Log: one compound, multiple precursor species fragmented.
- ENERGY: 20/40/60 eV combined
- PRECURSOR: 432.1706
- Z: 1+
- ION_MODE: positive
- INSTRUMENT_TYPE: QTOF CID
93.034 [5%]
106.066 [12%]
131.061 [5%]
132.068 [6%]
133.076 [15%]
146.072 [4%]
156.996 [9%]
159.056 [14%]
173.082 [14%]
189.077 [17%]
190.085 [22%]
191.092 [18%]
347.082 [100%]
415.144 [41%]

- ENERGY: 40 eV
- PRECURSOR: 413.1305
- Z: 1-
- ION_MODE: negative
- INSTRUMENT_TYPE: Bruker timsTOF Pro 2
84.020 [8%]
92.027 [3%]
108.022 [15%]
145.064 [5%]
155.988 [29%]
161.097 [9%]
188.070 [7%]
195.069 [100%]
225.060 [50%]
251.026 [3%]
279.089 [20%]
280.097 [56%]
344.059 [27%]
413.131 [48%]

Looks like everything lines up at 414.1368 from 432.1706 as [M+NH4]+, 414.1378 from 413.1305 as [M-H]- neutral.
So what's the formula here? C20H22N4O4S
Exercise: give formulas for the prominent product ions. from the [M+NH4]+ precursor, 415.144 C20H23N4O4S+, 347.082 C15H15N4O4S+, 191.092 C9H11N4O+, 189.077 C9H9N4O+, 159.056 C9H7N2O+
Predicted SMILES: Cc1c(NS(=O)(=O)c2ccc(OC3CCCC3)cc2)cccc1-n1cn[nH]c1=O
